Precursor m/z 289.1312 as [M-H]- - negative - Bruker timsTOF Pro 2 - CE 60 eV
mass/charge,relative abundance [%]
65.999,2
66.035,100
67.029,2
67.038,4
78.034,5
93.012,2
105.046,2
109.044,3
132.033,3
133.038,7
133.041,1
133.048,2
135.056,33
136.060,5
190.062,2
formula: C14H18N4O3
groups: amide; lactam; pyrimidine
smiles: CN1C(=O)CCC1CNC(=O)c1cc(=O)[nH]c(C2CC2)n1
